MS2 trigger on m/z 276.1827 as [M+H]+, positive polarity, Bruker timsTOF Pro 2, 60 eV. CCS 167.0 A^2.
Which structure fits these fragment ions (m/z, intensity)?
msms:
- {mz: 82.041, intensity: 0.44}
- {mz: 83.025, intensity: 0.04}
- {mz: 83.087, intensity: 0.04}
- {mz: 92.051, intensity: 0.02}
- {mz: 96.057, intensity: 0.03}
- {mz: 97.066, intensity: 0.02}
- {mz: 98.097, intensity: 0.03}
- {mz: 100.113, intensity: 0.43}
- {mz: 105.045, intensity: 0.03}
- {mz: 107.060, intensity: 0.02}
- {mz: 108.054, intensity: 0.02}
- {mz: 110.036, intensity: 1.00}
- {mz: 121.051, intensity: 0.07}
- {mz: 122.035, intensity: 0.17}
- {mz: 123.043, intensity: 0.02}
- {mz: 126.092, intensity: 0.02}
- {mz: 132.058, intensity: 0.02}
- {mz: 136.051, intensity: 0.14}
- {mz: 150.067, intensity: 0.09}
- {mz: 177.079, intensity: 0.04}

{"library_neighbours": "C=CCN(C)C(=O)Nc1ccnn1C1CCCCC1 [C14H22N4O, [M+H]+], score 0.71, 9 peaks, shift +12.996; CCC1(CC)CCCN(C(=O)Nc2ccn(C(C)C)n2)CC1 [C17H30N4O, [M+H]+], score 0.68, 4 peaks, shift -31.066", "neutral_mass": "275.1746", "candidate_formulas": "C14H21N5O (+3.0 ppm), C12H26N3O2P (-3.1 ppm), C13H26ClN3O (-3.7 ppm), C13H25NO5 (+7.8 ppm), C11H25N5OS (-9.3 ppm); 8 CHNOPSFCl formulas within 10 ppm", "formula": "C14H21N5O", "fragments": "177.079 C8H9N4O+; 150.067 C7H8N3O+; 136.051 C6H6N3O+; 122.035 C5H4N3O+; 121.051 C5H5N4+; 110.036 C4H4N3O+; 100.113 C6H14N+; 82.041 C3H4N3+", "rdbe": "7", "smiles": "CC1(C)CCN(C(=O)Nc2ccn(CCCC#N)n2)C1"}
